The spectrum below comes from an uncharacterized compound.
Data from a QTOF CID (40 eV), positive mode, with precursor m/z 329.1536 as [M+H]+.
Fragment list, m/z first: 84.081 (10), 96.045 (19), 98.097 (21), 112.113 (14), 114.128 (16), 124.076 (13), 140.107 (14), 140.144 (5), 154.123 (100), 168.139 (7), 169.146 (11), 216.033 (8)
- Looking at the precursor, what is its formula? C15H25N2O4S+
- Any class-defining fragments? 84.081 = tetrahydropyridinium (piperidine type)
- Which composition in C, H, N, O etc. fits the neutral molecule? C15H24N2O4S
- Unsaturation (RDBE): 5
- Which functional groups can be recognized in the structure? amide, piperidine
- What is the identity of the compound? 1-(3,5-dimethylpiperidin-1-yl)-2-[(5-methyl-1,2-oxazol-3-yl)methanesulfonyl]propan-1-one
- Molecular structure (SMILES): O=S(=O)(Cc1cc(C)on1)C(C)C(=O)N1CC(C)CC(C)C1
